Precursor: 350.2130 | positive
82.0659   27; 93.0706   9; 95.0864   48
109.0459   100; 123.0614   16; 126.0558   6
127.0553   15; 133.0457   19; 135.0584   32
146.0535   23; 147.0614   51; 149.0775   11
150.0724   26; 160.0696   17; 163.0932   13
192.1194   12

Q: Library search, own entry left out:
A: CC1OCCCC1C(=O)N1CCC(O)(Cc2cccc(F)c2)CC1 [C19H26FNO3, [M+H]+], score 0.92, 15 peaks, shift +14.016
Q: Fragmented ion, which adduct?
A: [M+H]+
Q: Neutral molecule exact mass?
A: 349.2053
Q: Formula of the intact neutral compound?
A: C20H28FNO3
Q: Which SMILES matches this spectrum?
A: CCC1OCCCC1C(=O)N1CCC(O)(Cc2cccc(F)c2)CC1
Q: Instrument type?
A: Bruker timsTOF Pro 2
Q: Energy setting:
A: 60 eV
Q: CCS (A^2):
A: 184.9
